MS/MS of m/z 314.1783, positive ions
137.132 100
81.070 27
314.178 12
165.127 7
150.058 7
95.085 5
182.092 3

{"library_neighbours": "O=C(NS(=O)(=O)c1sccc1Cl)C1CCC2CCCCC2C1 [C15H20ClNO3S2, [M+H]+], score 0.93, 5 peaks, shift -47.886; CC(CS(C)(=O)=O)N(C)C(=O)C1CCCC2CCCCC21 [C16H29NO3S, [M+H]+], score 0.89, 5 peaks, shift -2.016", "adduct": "[M+H]+", "neutral_mass": "313.1712", "formula": "C16H27NO3S", "smiles": "O=C(NC1CCS(=O)(=O)CC1)C1CCC2CCCCC2C1", "instrument": "Orbitrap ID-X", "collision_energy": "NCE 20"}
